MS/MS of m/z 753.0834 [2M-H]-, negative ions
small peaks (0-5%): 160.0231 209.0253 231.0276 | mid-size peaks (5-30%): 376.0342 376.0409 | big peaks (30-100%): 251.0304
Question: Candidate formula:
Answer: C14H11F4N3O3S
Question: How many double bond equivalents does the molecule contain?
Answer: 9
Question: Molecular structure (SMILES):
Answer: O=C(Cn1c(-c2ccccc2F)csc1=O)NC(=O)NCC(F)(F)F
Question: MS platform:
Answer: Bruker timsTOF Pro 2
Question: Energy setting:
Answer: 40 eV
Question: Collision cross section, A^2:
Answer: 244.5
